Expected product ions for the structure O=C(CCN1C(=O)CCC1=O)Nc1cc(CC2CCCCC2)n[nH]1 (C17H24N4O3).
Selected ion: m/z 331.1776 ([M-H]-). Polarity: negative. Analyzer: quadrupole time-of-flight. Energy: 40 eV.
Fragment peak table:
big peaks: [98.025 / 232.147 / 178.135]
mid-size peaks: [149.062 / 204.117]
small peaks: [121.030]
